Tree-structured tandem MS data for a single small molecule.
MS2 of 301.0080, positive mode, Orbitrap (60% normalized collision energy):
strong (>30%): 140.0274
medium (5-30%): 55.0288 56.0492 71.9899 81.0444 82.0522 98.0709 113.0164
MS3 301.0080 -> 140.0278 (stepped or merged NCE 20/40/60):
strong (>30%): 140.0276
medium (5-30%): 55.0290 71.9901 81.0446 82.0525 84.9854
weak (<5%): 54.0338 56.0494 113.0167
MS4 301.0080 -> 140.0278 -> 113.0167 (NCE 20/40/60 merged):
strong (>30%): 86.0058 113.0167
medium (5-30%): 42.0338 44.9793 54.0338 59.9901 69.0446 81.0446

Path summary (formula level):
C11H11Cl2N4S+ -(C6H5Cl2N)-> C5H6N3S+ -(CHN)-> C4H5N2S+
1. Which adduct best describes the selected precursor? [M+H]+
2. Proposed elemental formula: C11H10Cl2N4S
3. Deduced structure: Cc1cc2n(n1)SC(Nc1cc(Cl)ccc1Cl)N2
4. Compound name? N-(2,5-dichlorophenyl)-6-methyl-1,2-dihydropyrazolo[1,5-b][1,2,4]thiadiazol-2-amine
